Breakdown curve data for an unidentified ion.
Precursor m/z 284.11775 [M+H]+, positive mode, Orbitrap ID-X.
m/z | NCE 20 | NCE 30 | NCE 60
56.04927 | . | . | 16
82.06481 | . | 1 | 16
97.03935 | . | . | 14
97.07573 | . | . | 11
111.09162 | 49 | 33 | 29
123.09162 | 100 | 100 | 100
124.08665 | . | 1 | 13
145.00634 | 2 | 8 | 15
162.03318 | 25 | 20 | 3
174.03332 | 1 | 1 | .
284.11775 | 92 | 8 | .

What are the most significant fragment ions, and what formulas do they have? 162.03318 C4H8N3O2S+; 145.00634 C4H5N2O2S+; 124.08665 C6H10N3+; 123.09162 C7H11N2+; 111.09162 C6H11N2+; 97.07573 C5H9N2+
Neutral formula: C11H17N5O2S
Output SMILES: Cc1nn(C)c(C)c1CNS(=O)(=O)c1ccnn1C
